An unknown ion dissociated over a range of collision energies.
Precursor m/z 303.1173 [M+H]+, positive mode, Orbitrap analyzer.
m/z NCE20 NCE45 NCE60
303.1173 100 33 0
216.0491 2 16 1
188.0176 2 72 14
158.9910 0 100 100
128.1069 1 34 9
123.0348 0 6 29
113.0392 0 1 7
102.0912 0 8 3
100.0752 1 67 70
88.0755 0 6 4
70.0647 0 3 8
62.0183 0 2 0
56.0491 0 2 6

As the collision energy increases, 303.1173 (C13H20FN2O3S+) gives way to 158.9910 (C6H4FO2S+) as the dominant ion.
{"fragments": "216.0491 C9H11FNO2S+; 188.0176 C7H7FNO2S+; 158.9910 C6H4FO2S+; 128.1069 C7H14NO+; 100.0752 C5H10NO+", "formula": "C13H19FN2O3S", "smiles": "O=S(=O)(NCCCN1CCOCC1)c1ccccc1F"}
